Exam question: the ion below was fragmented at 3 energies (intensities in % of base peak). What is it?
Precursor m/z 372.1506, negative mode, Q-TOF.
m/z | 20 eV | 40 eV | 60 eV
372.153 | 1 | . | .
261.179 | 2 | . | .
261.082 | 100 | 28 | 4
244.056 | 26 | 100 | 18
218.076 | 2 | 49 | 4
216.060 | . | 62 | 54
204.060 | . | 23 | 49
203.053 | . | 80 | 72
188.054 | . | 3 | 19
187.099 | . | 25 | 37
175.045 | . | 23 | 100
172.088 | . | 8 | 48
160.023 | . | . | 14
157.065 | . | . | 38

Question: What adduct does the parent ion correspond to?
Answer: [M-H]-
Question: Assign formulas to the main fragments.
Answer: 261.082 C12H13N4OS-; 244.056 C12H10N3OS-; 218.076 C11H12N3S-; 216.060 C11H10N3S-; 204.060 C10H10N3S-; 172.088 C10H10N3-
Question: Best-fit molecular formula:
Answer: C18H23N5O2S
Question: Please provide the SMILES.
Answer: CCc1ccc(-c2nnc(SCC(=O)NC(=O)NC3CCCC3)[nH]2)cc1
